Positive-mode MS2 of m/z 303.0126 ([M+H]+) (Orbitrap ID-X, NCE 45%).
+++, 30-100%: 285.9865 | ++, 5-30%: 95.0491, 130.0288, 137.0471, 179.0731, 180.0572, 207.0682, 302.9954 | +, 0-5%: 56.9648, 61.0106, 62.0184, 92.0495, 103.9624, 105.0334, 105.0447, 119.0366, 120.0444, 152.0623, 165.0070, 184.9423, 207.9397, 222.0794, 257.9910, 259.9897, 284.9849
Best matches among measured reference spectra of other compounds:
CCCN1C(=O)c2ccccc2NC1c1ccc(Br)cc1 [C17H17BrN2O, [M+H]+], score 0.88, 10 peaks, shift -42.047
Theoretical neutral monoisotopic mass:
302.0055
Molecular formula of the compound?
C14H11BrN2O
Name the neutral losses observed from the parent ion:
H3N (ammonia) to 285.9865
Characteristic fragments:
105.0334 = benzoyl
Predicted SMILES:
O=C1NC(c2cccc(Br)c2)Nc2ccccc21
